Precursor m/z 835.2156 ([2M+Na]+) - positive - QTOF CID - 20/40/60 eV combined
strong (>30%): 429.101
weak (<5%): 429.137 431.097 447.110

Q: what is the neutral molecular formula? C20H23ClN2O3S
